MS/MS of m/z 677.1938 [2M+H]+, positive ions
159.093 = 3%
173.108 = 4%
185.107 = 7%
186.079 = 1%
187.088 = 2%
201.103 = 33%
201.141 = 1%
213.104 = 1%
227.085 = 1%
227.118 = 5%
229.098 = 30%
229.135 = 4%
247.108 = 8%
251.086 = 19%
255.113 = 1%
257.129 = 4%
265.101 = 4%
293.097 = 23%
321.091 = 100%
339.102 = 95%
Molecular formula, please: C15H18N2O5S
Looking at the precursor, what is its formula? C30H37N4O10S2+
Which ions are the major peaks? 257.129 C15H17N2O2+, 247.108 C13H15N2O3+, 229.135 C14H17N2O+, 229.098 C13H13N2O2+, 227.118 C14H15N2O+, 201.103 C12H13N2O+, 185.107 C12H13N2+, 173.108 C11H13N2+
Structural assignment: O=S1(=O)CCCN1c1cc(NC(=O)C2CC2C(=O)O)ccc1C
Which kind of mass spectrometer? Bruker timsTOF Pro 2
Which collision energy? 20/40/60 eV combined
Collision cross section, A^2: 234.1
